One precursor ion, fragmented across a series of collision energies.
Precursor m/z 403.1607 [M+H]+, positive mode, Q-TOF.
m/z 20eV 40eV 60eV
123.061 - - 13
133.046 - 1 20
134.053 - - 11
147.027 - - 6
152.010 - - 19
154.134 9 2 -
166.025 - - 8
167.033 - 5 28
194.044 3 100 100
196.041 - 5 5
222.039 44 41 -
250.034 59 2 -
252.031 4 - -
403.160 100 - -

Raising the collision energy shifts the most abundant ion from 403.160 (C20H24FN4O2S+) to 194.044 (C10H9FNS+).
Propose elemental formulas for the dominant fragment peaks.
250.034 C12H9FNO2S+; 222.039 C11H9FNOS+; 194.044 C10H9FNS+
So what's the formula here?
C20H23FN4O2S
Give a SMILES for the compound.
CCC(C)n1nc(NC(=O)Cn2c(-c3ccc(F)cc3)c(C)sc2=O)cc1C
